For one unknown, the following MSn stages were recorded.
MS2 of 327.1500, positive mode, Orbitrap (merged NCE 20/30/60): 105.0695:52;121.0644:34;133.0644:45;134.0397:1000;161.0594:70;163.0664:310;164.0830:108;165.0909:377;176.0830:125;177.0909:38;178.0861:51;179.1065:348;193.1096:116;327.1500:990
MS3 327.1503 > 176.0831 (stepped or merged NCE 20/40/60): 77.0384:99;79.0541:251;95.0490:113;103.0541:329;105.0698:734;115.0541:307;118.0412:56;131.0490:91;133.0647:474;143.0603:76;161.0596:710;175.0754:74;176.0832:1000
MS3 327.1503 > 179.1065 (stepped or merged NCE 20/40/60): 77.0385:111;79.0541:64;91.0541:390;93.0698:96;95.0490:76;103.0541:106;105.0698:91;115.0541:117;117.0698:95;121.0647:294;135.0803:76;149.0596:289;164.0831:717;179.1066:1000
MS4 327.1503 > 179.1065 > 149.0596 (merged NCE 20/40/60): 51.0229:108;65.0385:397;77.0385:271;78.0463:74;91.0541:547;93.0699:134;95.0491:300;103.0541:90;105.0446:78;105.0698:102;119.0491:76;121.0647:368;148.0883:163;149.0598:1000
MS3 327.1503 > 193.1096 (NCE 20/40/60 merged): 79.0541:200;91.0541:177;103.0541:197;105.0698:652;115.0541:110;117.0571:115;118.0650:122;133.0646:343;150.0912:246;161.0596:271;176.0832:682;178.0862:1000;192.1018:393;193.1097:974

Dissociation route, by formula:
C19H20FN2O2+ -(C8H8FN2)-> C11H12O2+
C19H20FN2O2+ -(C8H5FN2)-> C11H15O2+ -(C2H6)-> C9H9O2+
C19H20FN2O2+ -(C8H5FN)-> C11H15NO2+
1. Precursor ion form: [M+H]+
2. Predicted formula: C19H19FN2O2
3. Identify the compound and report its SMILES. COc1cc2c(cc1OC)CN(Cc1ccc(C#N)cc1F)CC2
